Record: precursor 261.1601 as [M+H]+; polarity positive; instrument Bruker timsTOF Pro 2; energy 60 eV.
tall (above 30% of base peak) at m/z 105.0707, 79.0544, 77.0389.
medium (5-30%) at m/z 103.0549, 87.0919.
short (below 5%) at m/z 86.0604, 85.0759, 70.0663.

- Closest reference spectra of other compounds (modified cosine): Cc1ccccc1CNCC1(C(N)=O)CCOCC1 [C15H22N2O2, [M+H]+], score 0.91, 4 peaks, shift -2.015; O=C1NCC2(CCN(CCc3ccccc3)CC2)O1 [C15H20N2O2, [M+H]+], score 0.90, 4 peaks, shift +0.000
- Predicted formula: C15H20N2O2
- Formula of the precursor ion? C15H21N2O2+
- Which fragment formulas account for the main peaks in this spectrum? 105.0707 C8H9+; 79.0544 C6H7+; 77.0389 C6H5+
- Do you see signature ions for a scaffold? 77.0389 = phenyl
- Structure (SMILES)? CC(=O)N1CCN(C(=O)Cc2ccc(C)cc2)CC1
